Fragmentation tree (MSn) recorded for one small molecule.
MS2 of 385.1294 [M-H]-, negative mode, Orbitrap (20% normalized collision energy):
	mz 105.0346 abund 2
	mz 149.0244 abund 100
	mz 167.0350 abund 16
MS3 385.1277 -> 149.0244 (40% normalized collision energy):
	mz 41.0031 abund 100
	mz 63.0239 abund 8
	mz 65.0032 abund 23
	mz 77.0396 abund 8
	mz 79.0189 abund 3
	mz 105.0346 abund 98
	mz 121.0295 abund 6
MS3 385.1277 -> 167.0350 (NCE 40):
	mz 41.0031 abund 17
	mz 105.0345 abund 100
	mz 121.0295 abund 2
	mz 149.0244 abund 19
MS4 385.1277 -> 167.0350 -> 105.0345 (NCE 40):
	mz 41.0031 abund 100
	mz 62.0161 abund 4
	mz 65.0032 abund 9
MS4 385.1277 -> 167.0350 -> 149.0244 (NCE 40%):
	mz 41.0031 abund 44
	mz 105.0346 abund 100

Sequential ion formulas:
C21H21O7- -(C13H16O4)-> C8H5O3-
C21H21O7- -(C13H14O3)-> C8H7O4- -(CH2O3)-> C7H5O-
C21H21O7- -(C13H14O3)-> C8H7O4- -(H2O)-> C8H5O3-
1. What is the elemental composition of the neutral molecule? C21H22O7
2. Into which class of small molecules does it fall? Benzenoids > Benzene and substituted derivatives > Benzoic acids and derivatives
3. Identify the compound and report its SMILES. CC=CC1=CC2=CC(=O)C(C)(O)C(OC(=O)c3c(C)cc(O)cc3O)C2CO1
